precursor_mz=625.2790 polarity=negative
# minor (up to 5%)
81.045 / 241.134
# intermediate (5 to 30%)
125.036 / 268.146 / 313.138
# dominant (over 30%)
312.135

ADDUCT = [2M-H]-
NEUTRAL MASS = 313.1426
FORMULA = C17H19N3O3
FRAGMENTS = 312.135 C17H18N3O3-; 268.146 C16H18N3O-; 125.036 C5H5N2O2-
SMILES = Cn1nc(C(=O)O)cc1C(=O)NC1CC(C)(c2ccccc2)C1
INSTRUMENT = Bruker timsTOF Pro 2
COLLISION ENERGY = 20/40/60 eV combined
CCS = 255.7
